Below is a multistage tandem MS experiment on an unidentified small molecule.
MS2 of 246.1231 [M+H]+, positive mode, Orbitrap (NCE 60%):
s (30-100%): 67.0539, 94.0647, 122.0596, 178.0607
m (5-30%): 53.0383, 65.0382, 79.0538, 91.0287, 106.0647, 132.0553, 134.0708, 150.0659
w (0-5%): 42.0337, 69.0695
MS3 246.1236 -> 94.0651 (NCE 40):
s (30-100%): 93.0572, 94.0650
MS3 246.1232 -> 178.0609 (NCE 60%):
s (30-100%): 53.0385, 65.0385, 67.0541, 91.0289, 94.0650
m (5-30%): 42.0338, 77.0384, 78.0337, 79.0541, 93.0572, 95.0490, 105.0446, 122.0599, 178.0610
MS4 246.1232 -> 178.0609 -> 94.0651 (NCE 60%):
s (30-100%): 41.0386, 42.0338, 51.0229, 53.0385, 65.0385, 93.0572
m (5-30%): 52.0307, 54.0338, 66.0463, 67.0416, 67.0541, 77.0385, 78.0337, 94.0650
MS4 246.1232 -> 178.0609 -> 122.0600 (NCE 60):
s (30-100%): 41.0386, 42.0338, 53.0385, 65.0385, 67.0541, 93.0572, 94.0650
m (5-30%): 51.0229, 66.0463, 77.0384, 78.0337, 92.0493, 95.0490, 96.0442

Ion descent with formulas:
C13H16N3O2+ -(C5H8)-> C8H8N3O2+ -(CN2O)-> C7H8NO+
Formula: C13H15N3O2
Structure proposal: Cc1cc(C(=O)O)c2cnn(C3CCCC3)c2n1
